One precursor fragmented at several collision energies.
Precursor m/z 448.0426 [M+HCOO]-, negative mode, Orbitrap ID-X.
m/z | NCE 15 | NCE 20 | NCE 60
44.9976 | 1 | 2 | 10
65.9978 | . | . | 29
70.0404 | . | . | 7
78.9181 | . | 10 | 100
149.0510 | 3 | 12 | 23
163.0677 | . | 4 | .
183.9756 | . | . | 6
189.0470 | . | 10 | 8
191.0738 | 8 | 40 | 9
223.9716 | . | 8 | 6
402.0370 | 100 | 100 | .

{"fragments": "402.0370 C17H14BrFN5O-; 191.0738 C9H8FN4-", "formula": "C17H15BrFN5O", "smiles": "Cc1ccc(NC(=O)c2nnn(Cc3ccc(F)cc3)c2N)c(Br)c1"}
